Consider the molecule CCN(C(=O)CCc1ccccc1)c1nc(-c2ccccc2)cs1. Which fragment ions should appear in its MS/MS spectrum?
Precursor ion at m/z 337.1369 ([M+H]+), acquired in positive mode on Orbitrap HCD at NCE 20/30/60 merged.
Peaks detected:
S, > 30 %: 56.049 [C3H6N+] / 173.038. M, 5–30 %: 68.049 [C4H6N+] / 96.044 [C5H6NO+] / 109.076 / 125.070 / 136.075 / 148.076 [C9H10NO+] / 242.096.
